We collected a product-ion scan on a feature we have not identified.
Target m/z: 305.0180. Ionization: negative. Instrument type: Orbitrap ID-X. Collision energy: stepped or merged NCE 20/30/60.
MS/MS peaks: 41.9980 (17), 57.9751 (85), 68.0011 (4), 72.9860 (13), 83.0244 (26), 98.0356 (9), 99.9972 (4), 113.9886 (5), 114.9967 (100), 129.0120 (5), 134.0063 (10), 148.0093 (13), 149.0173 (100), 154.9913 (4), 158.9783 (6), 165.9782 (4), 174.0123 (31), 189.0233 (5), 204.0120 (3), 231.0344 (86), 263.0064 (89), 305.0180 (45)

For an [M-H]- ion, the uncharged species has mass 305.0180 + 1.0073 = 306.0253 Da.
At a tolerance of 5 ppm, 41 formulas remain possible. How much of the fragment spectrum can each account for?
C9H11FN4O3S2 -1.3 ppm, 99%
C7H5F3N8OS -2.1 ppm, 96%
C12H10N4O2S2 +2.5 ppm, 99%
C9H8F6N2OS -2.9 ppm, 82%
Candidate C12H10N4O2S2 preferred (+2.5 ppm, RDBE 10); candidates such as C9H11FN4O3S2 achieve the same coverage only with more heteroatom kinds.
Top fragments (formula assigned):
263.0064 C10H7N4OS2-, loss of C2H2O
149.0173 C7H5N2S-, loss of C5H4N2O2S
114.9967 C3H3N2OS-, loss of C9H6N2OS
83.0244 C3H3N2O-, loss of C9H6N2OS2
72.9860 CHN2S-, loss of C11H8N2O2S
57.9751 CNS-, loss of C11H9N3O2S
41.9980 CNO-, loss of C11H9N3OS2; cyanate
Product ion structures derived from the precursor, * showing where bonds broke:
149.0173 *Nc1nc2ccccc2s1
114.9967 *Sc1nnc(C)o1
83.0244 *c1nnc(C)o1
The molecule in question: N-(1,3-benzothiazol-2-yl)-2-[(5-methyl-1,3,4-oxadiazol-2-yl)sulfanyl]acetamide (C12H10N4O2S2), SMILES Cc1nnc(SCC(=O)Nc2nc3ccccc3s2)o1.
